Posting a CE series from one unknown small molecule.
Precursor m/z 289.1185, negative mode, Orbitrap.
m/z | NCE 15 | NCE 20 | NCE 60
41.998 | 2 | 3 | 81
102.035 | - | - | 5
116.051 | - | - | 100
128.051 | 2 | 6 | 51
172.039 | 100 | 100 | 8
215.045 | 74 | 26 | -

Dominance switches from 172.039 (C10H6NO2-) to 116.051 (C8H6N-) across the collision energy range.
adduct: [M-H]-
fragments: 215.045 C11H7N2O3-; 172.039 C10H6NO2-; 128.051 C9H6N-; 116.051 C8H6N-; 41.998 CNO-
formula: C15H18N2O4
smiles: CC(C)(C)OC(=O)NC(Cc1ccccc1C#N)C(=O)O
